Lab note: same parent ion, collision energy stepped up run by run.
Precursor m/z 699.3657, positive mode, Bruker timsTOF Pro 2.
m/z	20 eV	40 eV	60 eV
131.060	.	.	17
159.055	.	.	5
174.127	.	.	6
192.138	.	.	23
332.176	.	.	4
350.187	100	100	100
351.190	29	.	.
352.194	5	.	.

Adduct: [2M+H]+. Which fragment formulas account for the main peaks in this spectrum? 350.187 C21H24N3O2+, 192.138 C12H18NO+, 131.060 C8H7N2+. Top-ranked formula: C21H23N3O2. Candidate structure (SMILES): O=C(Cc1c[nH]c2ncccc12)N1CCC(c2ccccc2)C(CO)C1. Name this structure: 1-[(3R,4R)-3-(hydroxymethyl)-4-phenylpiperidin-1-yl]-2-{1H-pyrrolo[2,3-b]pyridin-3-yl}ethan-1-one.
